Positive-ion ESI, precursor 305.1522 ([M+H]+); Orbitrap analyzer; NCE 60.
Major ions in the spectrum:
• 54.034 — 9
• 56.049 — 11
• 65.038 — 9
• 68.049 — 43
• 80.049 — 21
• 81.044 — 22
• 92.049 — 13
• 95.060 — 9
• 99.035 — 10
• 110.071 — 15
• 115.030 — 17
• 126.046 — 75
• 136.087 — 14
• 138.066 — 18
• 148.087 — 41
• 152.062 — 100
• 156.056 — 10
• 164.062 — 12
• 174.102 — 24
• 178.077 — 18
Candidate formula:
C14H17FN6O
In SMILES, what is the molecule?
Fc1cnc(NCC2CCC(c3nc(C4CC4)n[nH]3)O2)nc1
